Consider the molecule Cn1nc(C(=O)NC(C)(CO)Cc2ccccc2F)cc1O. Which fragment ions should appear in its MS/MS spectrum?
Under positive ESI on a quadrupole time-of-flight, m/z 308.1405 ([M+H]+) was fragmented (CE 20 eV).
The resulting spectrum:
#m/z|INTENSITY %|label
109.046|3.3|C7H6F+
125.035|97.0|
142.062|100.0|
149.076|2.6|C10H10F+
166.104|7.1|C10H13FN+
290.130|2.3|C15H17FN3O2+
308.141|12.8|C15H19FN3O3+
